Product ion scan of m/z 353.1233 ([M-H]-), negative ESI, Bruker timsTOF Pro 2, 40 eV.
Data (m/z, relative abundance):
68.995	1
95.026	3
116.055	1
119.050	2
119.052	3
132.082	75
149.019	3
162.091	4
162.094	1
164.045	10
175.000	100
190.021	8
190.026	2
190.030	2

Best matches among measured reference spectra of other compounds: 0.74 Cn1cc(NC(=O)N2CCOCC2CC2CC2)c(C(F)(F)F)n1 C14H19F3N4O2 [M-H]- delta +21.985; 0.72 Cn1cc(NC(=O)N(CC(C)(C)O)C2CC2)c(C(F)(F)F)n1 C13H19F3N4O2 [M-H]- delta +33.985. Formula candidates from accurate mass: C16H17F3N4O2 (+0.6 ppm), C10H19FN6O7 (+1.8 ppm), C11H15F5N8 (-9.6 ppm); 81 CHNOPSFCl formulas within 10 ppm. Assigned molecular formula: C16H17F3N4O2. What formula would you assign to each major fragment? 164.045 C5H5F3N3-; 162.091 C10H12NO-; 132.082 C9H10N-. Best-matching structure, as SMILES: Cn1cc(NC(=O)N2CCOC(c3ccccc3)C2)c(C(F)(F)F)n1.
